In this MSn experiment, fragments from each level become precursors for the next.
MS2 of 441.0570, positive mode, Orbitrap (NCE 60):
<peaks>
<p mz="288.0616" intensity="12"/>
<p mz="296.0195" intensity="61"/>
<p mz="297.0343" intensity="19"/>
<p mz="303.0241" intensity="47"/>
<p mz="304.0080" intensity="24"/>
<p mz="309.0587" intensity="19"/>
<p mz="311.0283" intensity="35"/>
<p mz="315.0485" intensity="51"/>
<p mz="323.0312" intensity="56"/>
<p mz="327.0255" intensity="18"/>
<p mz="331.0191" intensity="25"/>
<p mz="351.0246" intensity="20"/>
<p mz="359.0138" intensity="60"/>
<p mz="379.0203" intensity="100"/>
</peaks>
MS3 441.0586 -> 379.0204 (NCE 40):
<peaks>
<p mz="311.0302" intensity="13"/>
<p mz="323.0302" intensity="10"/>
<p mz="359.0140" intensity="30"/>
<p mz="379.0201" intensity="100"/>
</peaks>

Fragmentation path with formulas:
C18H13ClF3N4O4+ -(C2H6O2)-> C16H7ClF3N4O2+
Adduct	[M+H]+
Formula	C18H12ClF3N4O4
Smiles	Nc1nc(-n2cc(C(=O)O)c(=O)c3cc(F)c(N4CC(O)C4)c(Cl)c32)c(F)cc1F
Name	Delafloxacin
